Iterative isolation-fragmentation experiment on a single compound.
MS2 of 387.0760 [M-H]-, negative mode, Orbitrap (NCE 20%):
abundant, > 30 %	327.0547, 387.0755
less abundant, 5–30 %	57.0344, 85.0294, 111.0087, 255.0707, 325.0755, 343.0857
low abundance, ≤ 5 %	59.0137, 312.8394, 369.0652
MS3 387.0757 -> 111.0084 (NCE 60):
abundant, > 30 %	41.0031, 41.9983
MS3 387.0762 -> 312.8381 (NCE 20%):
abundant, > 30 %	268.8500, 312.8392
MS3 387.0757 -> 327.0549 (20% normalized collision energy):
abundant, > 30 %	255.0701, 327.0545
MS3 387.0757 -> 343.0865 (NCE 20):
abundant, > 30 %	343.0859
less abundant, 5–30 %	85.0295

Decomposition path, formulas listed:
C18H21Cl2O5- -(C13H18Cl2O2)-> C5H3O3-
C18H21Cl2O5- -(C2H4O2)-> C16H17Cl2O3-
C18H21Cl2O5- -(CO2)-> C17H21Cl2O3-
{"formula": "C18H22Cl2O5", "smiles": "O=C(O)CC1(O)CC(CCCCCCc2ccc(Cl)cc2Cl)OC1=O"}
